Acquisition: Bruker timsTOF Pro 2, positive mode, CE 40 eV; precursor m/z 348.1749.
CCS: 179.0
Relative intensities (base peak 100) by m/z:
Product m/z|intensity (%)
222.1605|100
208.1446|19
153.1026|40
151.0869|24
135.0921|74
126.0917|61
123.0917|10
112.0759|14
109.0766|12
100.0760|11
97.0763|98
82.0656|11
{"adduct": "[M+H]+", "formula": "C18H25N3O2S", "smiles": "c1(C)cc(C)n(CC2CN(CCS(=O)c3ccccc3)CCO2)n1"}
